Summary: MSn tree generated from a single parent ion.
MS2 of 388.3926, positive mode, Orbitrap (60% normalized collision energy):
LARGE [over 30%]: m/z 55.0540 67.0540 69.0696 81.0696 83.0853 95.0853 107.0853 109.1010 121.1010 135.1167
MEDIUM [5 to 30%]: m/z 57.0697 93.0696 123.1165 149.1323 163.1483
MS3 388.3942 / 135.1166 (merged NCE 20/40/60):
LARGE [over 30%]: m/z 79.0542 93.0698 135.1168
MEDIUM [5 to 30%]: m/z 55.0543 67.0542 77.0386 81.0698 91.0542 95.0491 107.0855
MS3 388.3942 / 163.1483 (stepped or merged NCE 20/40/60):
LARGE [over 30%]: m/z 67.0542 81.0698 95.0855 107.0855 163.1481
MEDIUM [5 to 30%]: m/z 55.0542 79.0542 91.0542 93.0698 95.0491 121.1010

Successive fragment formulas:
C27H50N+, minus C17H35N gives C10H15+
C27H50N+, minus C15H31N gives C12H19+
ADDUCT	[M+H]+
FORMULA	C27H49N
SMILES	CC(C)CCCC(C)C1CCC2C3CCC4CC(N)CCC4(C)C3CCC12C
